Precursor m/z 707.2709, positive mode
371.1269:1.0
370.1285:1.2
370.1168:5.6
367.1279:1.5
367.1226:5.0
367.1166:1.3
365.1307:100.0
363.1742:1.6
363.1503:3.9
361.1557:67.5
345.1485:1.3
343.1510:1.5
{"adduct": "[2M+Na]+", "neutral_mass": "342.1402", "formula": "C19H22N2O2S", "instrument": "Bruker timsTOF Pro 2", "collision_energy": "20 eV", "ccs": "260.7"}
